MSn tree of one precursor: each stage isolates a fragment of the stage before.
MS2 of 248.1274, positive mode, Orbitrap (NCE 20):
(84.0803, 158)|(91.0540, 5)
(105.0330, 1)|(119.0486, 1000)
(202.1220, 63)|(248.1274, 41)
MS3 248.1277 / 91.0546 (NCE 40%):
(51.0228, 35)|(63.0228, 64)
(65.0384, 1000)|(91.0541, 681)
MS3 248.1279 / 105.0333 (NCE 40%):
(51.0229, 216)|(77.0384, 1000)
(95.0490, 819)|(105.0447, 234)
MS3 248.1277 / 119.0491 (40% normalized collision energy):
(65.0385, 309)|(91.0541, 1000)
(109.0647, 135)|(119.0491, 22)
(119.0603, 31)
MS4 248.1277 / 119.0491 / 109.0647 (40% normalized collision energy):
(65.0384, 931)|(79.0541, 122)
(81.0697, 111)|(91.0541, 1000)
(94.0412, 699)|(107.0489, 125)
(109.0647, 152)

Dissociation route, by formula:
C14H18NO3+, minus C7H11NO3 gives C7H7+
C14H18NO3+, minus C7H13NO2 gives C7H5O+
C14H18NO3+, minus C6H11NO2 gives C8H7O+
Q: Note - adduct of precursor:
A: [M+H]+
Q: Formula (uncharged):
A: C14H17NO3
Q: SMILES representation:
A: Cc1cccc(C(=O)N2CCCCC2C(=O)O)c1
Q: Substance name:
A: 1-(3-METHYLBENZOYL)PIPERIDINE-2-CARBOXYLIC ACID
